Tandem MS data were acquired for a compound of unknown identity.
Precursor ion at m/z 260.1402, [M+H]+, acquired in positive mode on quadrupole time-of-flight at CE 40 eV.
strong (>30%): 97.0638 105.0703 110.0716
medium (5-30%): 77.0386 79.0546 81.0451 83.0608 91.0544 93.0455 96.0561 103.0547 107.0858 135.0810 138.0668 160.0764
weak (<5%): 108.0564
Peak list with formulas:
110.0716 C5H8N3+, 105.0703 C8H9+, 83.0608 C4H7N2+
Structurally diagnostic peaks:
77.0386 = phenyl
Elemental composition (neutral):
C14H17N3O2
Molecular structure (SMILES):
Cc1cc(C)cc(OCC(=O)Nc2cc(C)n[nH]2)c1
